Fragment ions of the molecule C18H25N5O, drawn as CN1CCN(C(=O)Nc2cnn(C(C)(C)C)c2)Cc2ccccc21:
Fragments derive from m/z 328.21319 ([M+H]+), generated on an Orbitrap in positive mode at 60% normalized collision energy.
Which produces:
strong, > 30 %	110.03530 146.09709 134.09701
medium, 5–30 %	131.07350 120.08129 57.07003 44.04963 55.02924 121.08910 153.07788 82.04017
weak, ≤ 5 %	163.12378
